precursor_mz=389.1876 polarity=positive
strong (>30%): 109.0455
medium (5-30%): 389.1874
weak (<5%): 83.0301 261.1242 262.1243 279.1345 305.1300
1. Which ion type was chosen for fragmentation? [M+H]+
2. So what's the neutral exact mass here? 388.1798
3. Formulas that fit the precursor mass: C21H25FN2O4 (+1.3 ppm), C19H30FO5P (-3.0 ppm), C17H31ClF2O5 (-6.4 ppm); 97 CHNOPSFCl formulas within 10 ppm
4. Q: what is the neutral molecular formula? C21H25FN2O4
5. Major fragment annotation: 109.0455 C7H6F+
6. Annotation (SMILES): O=C(c1coc(C2CCOCC2)n1)N(Cc1ccc(F)cc1)C1CCOCC1
7. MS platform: Bruker timsTOF Pro 2
8. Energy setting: stepped 20/40/60 eV
9. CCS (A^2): 197.8
